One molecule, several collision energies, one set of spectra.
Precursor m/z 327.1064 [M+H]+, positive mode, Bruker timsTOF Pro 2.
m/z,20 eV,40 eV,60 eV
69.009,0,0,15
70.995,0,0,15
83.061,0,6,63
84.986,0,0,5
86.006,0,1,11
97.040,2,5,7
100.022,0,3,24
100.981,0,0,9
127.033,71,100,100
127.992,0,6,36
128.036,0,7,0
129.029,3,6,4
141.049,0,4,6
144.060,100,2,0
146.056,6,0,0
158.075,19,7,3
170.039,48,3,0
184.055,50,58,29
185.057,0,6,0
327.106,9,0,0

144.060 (C5H10N3S+) dominates at low energy and 127.033 (C5H7N2S+) at high energy.
{"formula": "C12H18N6OS2", "smiles": "CNc1nc(CNC(=O)Nc2nnc(C(C)(C)C)s2)cs1", "name": "1-(5-tert-butyl-1,3,4-thiadiazol-2-yl)-3-{[2-(methylamino)-1,3-thiazol-4-yl]methyl}urea"}
